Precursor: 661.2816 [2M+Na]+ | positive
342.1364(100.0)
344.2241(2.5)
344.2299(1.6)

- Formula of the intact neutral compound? C15H21N5OS
- Identify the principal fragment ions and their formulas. 342.1364 C15H21N5NaOS+
- Instrument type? Bruker timsTOF Pro 2
- Energy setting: 20 eV
- Collision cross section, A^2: 265.5
